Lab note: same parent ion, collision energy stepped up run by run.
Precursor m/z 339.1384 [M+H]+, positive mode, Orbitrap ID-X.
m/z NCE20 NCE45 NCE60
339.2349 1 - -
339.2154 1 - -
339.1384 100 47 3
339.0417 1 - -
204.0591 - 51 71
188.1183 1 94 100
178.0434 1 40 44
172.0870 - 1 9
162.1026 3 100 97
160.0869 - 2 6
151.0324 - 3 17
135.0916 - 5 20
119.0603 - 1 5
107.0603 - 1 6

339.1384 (C17H19N6S+) is most intense at low collision energy but is overtaken by 188.1183 (C11H14N3+) at high collision energy.
FRAGMENTS	204.0591 C10H10N3S+, 188.1183 C11H14N3+, 178.0434 C8H8N3S+, 162.1026 C9H12N3+
FORMULA	C17H18N6S
SMILES	c1cc2sc(N3CCN(c4ncnc5c4CCC5)CC3)nc2cn1
